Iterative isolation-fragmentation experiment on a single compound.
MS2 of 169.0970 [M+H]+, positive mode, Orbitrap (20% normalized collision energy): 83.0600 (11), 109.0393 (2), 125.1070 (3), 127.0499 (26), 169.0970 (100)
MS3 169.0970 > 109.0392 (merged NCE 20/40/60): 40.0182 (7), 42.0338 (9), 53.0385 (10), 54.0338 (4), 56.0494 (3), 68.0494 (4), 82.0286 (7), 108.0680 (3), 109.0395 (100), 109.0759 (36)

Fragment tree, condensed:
C8H13N2O2+ -(C3H8O)-> C5H5N2O+
What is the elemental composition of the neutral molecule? C8H12N2O2
Deduced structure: c1(C)[nH]nc(C(C)C)c1C(=O)O
